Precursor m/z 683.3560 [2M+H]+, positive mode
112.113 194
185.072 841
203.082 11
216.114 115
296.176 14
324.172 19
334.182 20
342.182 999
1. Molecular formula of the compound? C19H23N3O3
2. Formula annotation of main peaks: 342.182 C19H24N3O3+, 216.114 C12H14N3O+, 185.072 C11H9N2O+, 112.113 C7H14N+
3. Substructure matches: carboxylic acid; amide; benzene ring; pyrazole
4. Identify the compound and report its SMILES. Cc1nn(-c2ccccc2)cc1C(=O)N(C)C1(C(=O)O)CCCCC1
5. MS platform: Bruker timsTOF Pro 2
6. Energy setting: stepped 20/40/60 eV
7. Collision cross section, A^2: 257.9
